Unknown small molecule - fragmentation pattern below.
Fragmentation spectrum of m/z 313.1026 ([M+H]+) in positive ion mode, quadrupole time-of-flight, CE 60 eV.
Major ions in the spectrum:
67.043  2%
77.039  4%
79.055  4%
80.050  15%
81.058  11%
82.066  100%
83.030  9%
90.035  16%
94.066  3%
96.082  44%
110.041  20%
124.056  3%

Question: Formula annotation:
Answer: C14H17FN2O3S
Question: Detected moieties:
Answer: amide, sulfonamide, benzene ring, piperidine, aryl fluoride
Question: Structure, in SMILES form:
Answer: CC(=O)Nc1cc(S(=O)(=O)N2CCCC3CC32)ccc1F
